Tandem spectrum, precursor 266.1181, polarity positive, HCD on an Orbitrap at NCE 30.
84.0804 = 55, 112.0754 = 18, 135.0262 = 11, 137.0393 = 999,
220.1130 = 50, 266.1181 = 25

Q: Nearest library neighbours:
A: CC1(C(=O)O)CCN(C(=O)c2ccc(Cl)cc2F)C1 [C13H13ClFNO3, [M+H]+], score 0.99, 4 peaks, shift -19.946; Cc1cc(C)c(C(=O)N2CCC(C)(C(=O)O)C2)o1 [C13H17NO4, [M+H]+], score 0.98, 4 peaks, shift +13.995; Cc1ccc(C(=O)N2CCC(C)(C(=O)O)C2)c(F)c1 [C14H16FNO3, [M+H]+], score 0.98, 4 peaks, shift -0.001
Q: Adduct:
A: [M+H]+
Q: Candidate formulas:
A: C10H15N7S (-0.5 ppm), C11H21Cl2N3 (-1.6 ppm), C14H16FNO3 (-2.3 ppm), C9H19N3O4S (+4.5 ppm); 11 CHNOPSFCl formulas within 5 ppm
Q: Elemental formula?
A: C14H16FNO3
Q: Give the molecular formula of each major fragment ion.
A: 220.1130 C13H15FNO+; 137.0393 C8H6FO+; 84.0804 C5H10N+
Q: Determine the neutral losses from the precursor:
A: CH2O2 (formic acid (or H2O + CO)) to 220.1130
Q: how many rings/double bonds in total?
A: 7
Q: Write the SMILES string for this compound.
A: Fc1cc(C(=O)N2CCC(C)(C(=O)O)C2)ccc1C
